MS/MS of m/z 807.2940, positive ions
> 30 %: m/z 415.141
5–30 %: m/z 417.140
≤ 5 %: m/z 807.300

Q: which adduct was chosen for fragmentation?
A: [2M+Na]+
Q: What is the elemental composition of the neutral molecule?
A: C18H24N4O4S
Q: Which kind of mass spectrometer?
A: Bruker timsTOF Pro 2
Q: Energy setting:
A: 20 eV
Q: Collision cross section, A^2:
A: 277.5
